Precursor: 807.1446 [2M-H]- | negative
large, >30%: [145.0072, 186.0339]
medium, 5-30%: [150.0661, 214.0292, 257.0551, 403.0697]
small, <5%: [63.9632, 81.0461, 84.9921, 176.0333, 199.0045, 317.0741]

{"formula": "C15H15F3N4O4S", "rdbe": "9", "groups": "lactam, sulfonamide, benzene ring, imidazole, trifluoromethyl", "smiles": "Cn1cnc(S(=O)(=O)NC2CCN(c3cccc(OC(F)(F)F)c3)C2=O)c1", "instrument": "Bruker timsTOF Pro 2", "collision_energy": "60 eV", "ccs": "257.4"}
